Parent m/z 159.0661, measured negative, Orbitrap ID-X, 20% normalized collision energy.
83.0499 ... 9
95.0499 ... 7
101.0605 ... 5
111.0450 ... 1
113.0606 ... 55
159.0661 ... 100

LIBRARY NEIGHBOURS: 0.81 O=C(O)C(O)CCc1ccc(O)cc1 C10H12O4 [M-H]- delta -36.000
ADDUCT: [M-H]-
FORMULA: C7H12O4
FRAGMENTS: 113.0606 C6H9O2-, 101.0605 C5H9O2-, 95.0499 C6H7O-, 83.0499 C5H7O-
SMILES: CC(O)(C(=O)O)C1CCOC1
